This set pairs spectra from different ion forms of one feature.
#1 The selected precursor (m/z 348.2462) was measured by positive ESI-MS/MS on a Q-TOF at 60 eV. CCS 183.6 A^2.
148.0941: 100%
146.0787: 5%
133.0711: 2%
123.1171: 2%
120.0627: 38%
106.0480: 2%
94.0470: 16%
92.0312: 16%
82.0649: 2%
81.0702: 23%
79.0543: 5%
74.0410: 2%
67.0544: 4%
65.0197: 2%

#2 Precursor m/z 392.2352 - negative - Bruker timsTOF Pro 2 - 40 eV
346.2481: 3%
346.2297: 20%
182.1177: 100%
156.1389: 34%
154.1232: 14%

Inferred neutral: 347.2389 from 348.2462 as [M+H]+, 347.2370 from 392.2352 as [M+HCOO]-
Formula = C17H31F2N3O2
Fragments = from the [M+H]+ precursor, 148.0941 C7H12F2N+, 120.0627 C5H8F2N+, 94.0470 C3H6F2N+, 92.0312 C3H4F2N+, 81.0702 C6H9+
Smiles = CC(CO)(NC(=O)NC1CCN(CC(F)F)CC1)C1CCCCC1
